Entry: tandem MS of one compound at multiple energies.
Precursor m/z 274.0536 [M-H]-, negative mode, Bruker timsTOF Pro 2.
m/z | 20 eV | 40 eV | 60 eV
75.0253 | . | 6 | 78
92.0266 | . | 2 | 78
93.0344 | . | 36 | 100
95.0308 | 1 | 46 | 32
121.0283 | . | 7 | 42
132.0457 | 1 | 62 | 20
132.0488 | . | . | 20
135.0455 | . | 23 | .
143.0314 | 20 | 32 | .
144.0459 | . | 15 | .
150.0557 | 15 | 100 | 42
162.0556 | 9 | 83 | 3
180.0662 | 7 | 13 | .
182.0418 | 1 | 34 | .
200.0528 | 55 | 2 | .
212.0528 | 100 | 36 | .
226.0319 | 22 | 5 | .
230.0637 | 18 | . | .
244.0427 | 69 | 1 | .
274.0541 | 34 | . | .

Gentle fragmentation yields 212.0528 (C10H8F2NO2-) as the main ion, while stronger fragmentation makes 93.0344 (C6H5O-) the main ion.
- Peak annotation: 244.0427 C10H8F2NO4-, 230.0637 C10H10F2NO3-, 226.0319 C10H6F2NO3-, 212.0528 C10H8F2NO2-, 200.0528 C9H8F2NO2-, 182.0418 C9H6F2NO-, 180.0662 C9H10NO3-, 162.0556 C9H8NO2-
- Which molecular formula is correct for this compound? C11H11F2NO5
- Give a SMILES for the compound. O=C(NC(CO)C(=O)O)c1cccc(OC(F)F)c1
